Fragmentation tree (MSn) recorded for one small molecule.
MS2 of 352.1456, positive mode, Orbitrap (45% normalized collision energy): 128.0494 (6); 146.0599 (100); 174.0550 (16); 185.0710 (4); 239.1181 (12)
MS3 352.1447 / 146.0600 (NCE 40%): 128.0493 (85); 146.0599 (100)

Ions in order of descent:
C20H19FN3O2+, minus C11H11FN2O gives C9H8NO+
1. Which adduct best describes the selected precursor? [M+H]+
2. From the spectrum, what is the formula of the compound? C20H18FN3O2
3. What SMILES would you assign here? O=C(c1ccc2ccccc2n1)N1CCC(COc2ccc(F)cn2)C1
4. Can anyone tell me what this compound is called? 2-(3-{[(5-fluoropyridin-2-yl)oxy]methyl}pyrrolidine-1-carbonyl)quinoline
